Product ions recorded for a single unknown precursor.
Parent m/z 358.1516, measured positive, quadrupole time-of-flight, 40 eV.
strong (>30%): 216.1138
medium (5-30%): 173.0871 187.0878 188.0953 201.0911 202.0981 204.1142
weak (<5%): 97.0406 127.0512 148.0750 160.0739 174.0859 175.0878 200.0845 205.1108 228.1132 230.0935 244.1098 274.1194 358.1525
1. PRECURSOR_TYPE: [M+H]+
2. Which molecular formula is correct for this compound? C17H19N5O4
3. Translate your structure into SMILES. COc1cccc(-c2cc(NC(=O)COCc3nc(C)no3)n(C)n2)c1
